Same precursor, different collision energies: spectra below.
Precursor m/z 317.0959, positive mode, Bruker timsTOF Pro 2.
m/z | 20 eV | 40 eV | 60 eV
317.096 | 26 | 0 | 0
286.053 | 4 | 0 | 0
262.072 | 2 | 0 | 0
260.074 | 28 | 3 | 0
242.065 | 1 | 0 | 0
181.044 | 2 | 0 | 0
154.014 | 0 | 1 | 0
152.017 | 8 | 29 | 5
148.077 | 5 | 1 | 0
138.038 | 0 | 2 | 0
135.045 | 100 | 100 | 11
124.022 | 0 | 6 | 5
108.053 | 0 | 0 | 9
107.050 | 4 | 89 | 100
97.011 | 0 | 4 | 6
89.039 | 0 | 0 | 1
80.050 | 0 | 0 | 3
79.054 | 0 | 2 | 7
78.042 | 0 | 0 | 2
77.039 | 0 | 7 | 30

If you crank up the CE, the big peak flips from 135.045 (C8H7O2+) to 107.050 (C7H7O+).
adduct	[M+H]+
fragments	152.017 C7H6NOS+, 135.045 C8H7O2+, 107.050 C7H7O+, 77.039 C6H5+
formula	C16H16N2O3S
smiles	CN(Cc1ccc(C(=O)O)cc1)C(=O)c1csc(C2CC2)n1
name	4-{[1-(2-cyclopropyl-1,3-thiazol-4-yl)-N-methylformamido]methyl}benzoic acid
